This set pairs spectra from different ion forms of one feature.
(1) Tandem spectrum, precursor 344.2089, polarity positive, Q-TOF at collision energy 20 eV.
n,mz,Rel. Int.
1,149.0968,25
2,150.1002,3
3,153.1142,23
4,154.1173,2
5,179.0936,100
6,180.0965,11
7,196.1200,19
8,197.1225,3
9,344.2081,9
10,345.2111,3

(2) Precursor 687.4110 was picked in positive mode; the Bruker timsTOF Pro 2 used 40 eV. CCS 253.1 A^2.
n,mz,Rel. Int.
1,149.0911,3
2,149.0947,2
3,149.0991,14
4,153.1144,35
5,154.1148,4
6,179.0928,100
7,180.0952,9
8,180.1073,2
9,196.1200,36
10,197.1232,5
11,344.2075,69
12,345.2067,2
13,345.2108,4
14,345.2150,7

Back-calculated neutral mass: 343.2016 from 344.2089 as [M+H]+, 343.2019 from 687.4110 as [2M+H]+.
FORMULA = C18H25N5O2
FRAGMENTS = from the [M+H]+ precursor, 196.1200 C8H14N5O+; 179.0936 C8H11N4O+; 153.1142 C7H13N4+; 149.0968 C10H13O+
SMILES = COc1ccc(C)cc1C(C)NC(=O)NCCc1nnc2n1CCC2
